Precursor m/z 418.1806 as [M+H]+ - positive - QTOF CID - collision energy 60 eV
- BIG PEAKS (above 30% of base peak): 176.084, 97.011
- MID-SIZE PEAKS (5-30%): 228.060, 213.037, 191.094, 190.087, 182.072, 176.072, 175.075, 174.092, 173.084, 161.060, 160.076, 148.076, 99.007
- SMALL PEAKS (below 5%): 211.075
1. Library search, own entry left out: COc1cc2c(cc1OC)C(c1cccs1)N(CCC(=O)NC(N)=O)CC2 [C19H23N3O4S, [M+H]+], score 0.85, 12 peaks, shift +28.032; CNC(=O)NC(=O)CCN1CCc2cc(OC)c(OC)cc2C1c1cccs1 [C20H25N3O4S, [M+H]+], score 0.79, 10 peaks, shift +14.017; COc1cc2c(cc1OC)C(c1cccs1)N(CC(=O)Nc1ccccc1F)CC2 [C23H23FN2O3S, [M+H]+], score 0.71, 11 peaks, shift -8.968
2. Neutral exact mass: 417.1722
3. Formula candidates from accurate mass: C21H25ClFN5O (+0.4 ppm), C21H27N3O4S (+2.6 ppm), C17H27N3O9 (-3.4 ppm), C20H29ClFNO5 (+3.6 ppm), C19H26F3N3O2S (+8.5 ppm); 128 CHNOPSFCl formulas within 10 ppm
4. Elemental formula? C21H27N3O4S
5. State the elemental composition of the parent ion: C21H28N3O4S+
6. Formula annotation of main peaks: 213.037 C13H9OS+; 190.087 C11H12NO2+; 176.072 C10H10NO2+; 161.060 C10H9O2+; 97.011 C5H5S+
7. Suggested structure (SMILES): CCCNC(=O)NC(=O)CN1CCc2cc(OC)c(OC)cc2C1c1cccs1
